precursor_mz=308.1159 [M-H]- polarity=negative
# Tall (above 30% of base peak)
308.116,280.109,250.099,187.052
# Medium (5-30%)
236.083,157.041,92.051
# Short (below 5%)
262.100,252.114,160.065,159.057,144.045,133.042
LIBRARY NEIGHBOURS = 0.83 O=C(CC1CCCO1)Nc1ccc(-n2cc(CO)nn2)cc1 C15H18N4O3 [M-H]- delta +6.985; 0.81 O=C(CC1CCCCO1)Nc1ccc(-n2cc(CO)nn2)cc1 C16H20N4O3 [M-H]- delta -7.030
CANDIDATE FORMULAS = C10H20ClF4N3O (+0.2 ppm), C16H15N5O2 (+1.9 ppm), C8H16F5N5O2 (+2.5 ppm), C13H19ClF3N3 (+3.9 ppm); 33 CHNOPSFCl formulas within 10 ppm
FORMULA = C16H15N5O2
SMILES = Cc1cncc(C(=O)Nc2ccc(-n3cc(CO)nn3)cc2)c1
INSTRUMENT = Bruker timsTOF Pro 2
COLLISION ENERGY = 20 eV
CCS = 181.4
